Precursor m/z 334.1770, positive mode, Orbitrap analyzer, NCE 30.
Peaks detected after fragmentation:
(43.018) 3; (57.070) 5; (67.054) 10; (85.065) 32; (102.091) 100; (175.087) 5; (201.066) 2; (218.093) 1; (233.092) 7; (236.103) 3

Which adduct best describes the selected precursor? [M+H]+
Formula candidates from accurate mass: C12H26F3N3O2S (-0.2 ppm), C17H23N3O4 (+2.6 ppm), C15H20FN7O (-4.8 ppm); 17 CHNOPSFCl formulas within 5 ppm
What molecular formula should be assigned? C17H23N3O4
Are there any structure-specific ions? 57.070 = butyl cation
Identify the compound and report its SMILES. COC(=O)N1CCc2ccc(NC(=O)NC3CCOCC3)cc2C1
